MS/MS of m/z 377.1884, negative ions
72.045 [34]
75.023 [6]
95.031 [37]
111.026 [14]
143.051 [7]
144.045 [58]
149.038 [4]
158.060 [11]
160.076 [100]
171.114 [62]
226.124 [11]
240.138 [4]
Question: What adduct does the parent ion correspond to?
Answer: [M-H]-
Question: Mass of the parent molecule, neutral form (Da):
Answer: 378.1955
Question: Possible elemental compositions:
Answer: C20H27FN2O4 (+0.5 ppm), C10H25F3N8O4 (+1.6 ppm), C21H23FN6 (-3.0 ppm), C14H29F3N2O6 (-5.5 ppm), C20H28ClFN4 (-7.9 ppm); 61 CHNOPSFCl formulas within 10 ppm
Question: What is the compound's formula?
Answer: C20H27FN2O4
Question: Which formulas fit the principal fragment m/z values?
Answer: 171.114 C8H15N2O2-; 160.076 C10H10NO-; 144.045 C9H6NO-
Question: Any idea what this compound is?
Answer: 2-(N-{1-[3-(2-fluorophenyl)butanoyl]azepan-4-yl}acetamido)acetic acid
Question: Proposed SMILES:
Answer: OC(=O)CN(C(C)=O)C1CCCN(C(=O)CC(C)c2ccccc2F)CC1
Question: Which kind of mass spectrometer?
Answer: Bruker timsTOF Pro 2
Question: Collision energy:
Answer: 60 eV
Question: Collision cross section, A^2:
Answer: 198.2
